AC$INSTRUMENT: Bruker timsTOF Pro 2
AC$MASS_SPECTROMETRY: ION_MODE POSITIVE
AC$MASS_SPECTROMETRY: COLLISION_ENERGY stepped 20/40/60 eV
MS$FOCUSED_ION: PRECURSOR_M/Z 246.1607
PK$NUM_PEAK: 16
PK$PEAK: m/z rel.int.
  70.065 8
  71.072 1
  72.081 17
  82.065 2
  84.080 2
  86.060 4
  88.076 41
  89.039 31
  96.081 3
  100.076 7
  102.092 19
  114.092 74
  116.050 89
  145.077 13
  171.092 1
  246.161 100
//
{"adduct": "[M+H]+", "formula": "C14H19N3O", "smiles": "C1C(CNCc2cccc(C#N)c2)OCCN1C"}
